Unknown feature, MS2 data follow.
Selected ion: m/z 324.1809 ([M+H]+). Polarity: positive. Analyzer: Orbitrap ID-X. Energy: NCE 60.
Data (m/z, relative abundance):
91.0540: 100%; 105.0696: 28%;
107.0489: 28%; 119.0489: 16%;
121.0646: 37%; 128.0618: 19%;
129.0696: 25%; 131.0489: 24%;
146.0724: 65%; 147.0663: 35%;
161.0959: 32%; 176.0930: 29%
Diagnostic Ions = 91.0540 = benzyl/tropylium
Formula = C18H21N5O
Groups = methoxy; aniline nitrogen; benzene ring; pyrrolidine; pyrazole; pyrimidine
Smiles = COc1cccc(C2CCCN2c2nc(C)nc3c2cnn3C)c1
